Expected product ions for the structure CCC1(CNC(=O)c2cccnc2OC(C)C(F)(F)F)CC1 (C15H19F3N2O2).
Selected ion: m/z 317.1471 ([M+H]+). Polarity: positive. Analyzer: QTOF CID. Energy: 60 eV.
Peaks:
peaks = [(66.0343, 12), (67.0180, 5), (77.0197, 5), (78.0339, 6), (94.0294, 100), (96.0249, 5), (122.0244, 86), (218.0417, 3)]
